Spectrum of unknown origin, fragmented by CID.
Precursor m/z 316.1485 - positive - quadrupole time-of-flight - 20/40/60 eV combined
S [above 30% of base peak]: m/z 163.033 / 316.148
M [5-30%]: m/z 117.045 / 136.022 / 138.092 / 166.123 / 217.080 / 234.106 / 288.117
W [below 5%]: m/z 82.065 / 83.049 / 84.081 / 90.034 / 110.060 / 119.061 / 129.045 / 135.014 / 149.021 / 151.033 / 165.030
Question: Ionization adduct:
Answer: [M+H]+
Question: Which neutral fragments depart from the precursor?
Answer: C2H4 (ethylene) to 288.117
Question: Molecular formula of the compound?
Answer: C17H21N3OS
Question: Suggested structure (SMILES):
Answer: O=C(NC1CCN(c2snc3ccccc23)CC1)C1CCC1
